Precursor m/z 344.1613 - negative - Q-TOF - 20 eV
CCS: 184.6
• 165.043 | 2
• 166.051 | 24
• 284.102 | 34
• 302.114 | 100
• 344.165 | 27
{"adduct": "[M-H]-", "neutral_mass": "345.1689", "formula": "C18H23N3O4", "neutral_losses": "C3H6 (propene) to 302.114", "smiles": "COC(=O)c1cccc(NC(=O)CCc2cnn(C)c2)c1OC(C)C"}
